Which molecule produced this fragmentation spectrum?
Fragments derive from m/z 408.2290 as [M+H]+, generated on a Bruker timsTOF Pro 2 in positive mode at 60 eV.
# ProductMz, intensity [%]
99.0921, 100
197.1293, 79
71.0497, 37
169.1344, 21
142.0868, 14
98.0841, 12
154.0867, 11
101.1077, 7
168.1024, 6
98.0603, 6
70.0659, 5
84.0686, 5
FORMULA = C24H29N3O3
SMILES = O=C(CCN1CCN(C(=O)C2CCCO2)CC1)Nc1ccccc1-c1ccccc1
